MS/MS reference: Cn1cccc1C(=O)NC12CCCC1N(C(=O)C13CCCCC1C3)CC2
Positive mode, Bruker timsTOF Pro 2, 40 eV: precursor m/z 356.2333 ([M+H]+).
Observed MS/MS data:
Small, up to 5%: 356.233 [C21H30N3O2+]	260.140 [C14H18N3O2+]	97.102 [C7H13+]	91.055 [C7H7+]
Medium, 5 to 30%: 140.108 [C8H14NO+]	110.097 [C7H12N+]	93.071 [C7H9+]
Large, over 30%: 123.081 [C8H11O+]	108.045 [C6H6NO+]	95.087 [C7H11+]
CCS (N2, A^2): 187.8
